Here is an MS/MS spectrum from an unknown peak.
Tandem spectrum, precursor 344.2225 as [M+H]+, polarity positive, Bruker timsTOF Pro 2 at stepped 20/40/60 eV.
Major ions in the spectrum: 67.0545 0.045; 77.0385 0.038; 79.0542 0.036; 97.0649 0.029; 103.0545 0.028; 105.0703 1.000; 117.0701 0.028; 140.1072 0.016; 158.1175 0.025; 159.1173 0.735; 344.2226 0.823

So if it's [M+H]+, the molecule itself is 344.2225 - 1.0073 = 343.2152 Da.
formula_candidates=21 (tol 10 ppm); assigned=C21H29NO3; error=+1.4 ppm; rdbe=8
Taking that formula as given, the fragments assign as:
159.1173 C12H15+, loss of C9H15NO3
105.0703 C8H9+, loss of C13H21NO3
79.0542 C6H7+, loss of C15H23NO3
77.0385 C6H5+, loss of C15H25NO3; phenyl
67.0545 C5H7+, loss of C16H23NO3
Result: 4-[1-(2-methylphenyl)cyclopentanecarbonyl]-1,9-dioxa-4-azaspiro[5.5]undecane | C21H29NO3 | Cc1ccccc1C1(C(=O)N2CCOC3(CCOCC3)C2)CCCC1
